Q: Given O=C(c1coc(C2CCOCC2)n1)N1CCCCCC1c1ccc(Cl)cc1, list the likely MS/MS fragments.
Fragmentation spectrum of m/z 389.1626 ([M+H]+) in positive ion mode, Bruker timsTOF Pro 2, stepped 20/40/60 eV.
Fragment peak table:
s (30-100%): [180.0663 [C9H10NO3+] 389.1645 [C21H26ClN2O3+]]
m (5-30%): [125.0158 [C7H6Cl+] 150.0555 [C8H8NO2+] 151.0370 152.0713 [C8H10NO2+]]
w (0-5%): [94.0652 [C6H8N+] 106.0655 [C7H8N+] 115.0547 [C9H7+] 116.0623 [C9H8+] 122.0605 [C7H8NO+] 124.0760 [C7H10NO+] 134.0606 [C8H8NO+] 162.0556 [C9H8NO2+] 197.0928 [C9H13N2O3+] 209.0928 [C10H13N2O3+]]
CCS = 198.3
